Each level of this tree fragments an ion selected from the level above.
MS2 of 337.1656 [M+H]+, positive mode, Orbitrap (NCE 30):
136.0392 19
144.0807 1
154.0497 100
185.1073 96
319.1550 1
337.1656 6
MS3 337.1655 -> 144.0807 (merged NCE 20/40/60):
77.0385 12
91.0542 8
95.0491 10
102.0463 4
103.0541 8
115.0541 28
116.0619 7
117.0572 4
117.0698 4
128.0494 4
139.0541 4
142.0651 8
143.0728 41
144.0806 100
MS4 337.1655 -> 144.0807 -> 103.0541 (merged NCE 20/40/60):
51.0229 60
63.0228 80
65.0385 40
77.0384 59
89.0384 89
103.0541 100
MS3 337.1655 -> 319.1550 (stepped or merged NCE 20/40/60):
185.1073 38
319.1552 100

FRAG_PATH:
C19H21N4O2+ -(H2O)-> C19H19N4O+
State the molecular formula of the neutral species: C19H20N4O2
Deduced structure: Cn1cc(-c2ccc(CCNC(=O)c3cccn(C)c3=O)cc2)cn1
Identify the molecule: 1-methyl-N-{2-[4-(1-methyl-1H-pyrazol-4-yl)phenyl]ethyl}-2-oxo-1,2-dihydropyridine-3-carboxamide
